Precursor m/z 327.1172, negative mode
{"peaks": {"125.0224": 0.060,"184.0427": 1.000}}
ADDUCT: [M-H]-
NEUTRAL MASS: 328.1245
CANDIDATE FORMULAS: C18H20N2O2S (-0.2 ppm), C13H23F2O5P (-2.0 ppm), C13H20F4N2OS (+3.7 ppm); 27 CHNOPSFCl formulas within 5 ppm
FORMULA: C18H20N2O2S
PRECURSOR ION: C18H19N2O2S-
GROUPS: sulfonamide, benzene ring, indole
SMILES: Cc1ccc(S(=O)(=O)N(C)CCc2c[nH]c3ccccc23)cc1
INSTRUMENT: Orbitrap ID-X
COLLISION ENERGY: NCE 30%
